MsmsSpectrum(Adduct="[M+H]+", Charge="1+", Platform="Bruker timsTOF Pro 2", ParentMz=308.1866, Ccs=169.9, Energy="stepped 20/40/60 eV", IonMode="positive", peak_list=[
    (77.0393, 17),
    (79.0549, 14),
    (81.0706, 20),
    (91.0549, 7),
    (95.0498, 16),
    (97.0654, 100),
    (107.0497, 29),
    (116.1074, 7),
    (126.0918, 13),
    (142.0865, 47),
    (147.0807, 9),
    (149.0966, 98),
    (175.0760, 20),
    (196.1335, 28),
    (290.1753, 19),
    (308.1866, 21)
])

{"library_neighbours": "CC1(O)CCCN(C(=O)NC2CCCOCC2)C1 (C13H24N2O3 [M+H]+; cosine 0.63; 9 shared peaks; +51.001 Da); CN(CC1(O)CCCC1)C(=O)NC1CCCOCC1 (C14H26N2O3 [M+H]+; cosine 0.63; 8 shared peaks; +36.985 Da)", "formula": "C17H25NO4", "precursor_ion": "C17H26NO4+", "diagnostic_ions": "77.0393 = phenyl", "smiles": "CC(C)(O)C(Oc1ccccc1)C(=O)NCC1CCCOC1", "name": "3-hydroxy-3-methyl-N-[(oxan-3-yl)methyl]-2-phenoxybutanamide"}
